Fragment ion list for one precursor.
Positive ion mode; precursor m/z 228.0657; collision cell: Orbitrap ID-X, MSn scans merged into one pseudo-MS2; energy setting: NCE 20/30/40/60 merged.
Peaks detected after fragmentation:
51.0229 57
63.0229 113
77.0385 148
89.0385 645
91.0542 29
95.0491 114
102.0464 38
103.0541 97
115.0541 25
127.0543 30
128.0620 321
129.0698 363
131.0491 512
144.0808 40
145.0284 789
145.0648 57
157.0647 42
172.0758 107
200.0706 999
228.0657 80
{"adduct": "[M+H-H2O]+", "neutral_mass": "245.0688", "precursor_ion": "C13H10NO3+", "fragments": "200.0706 C12H10NO2+; 145.0284 C9H5O2+; 89.0385 C7H5+", "neutral_losses": "CO (carbon monoxide) to 200.0706", "diagnostic_ions": "77.0385 = phenyl", "formula": "C13H11NO4", "rdbe": "9", "groups": "carboxylic acid; amide; benzene ring; furan", "smiles": "c12ccccc1oc(C(=O)NC1(C(=O)O)CC1)c2"}
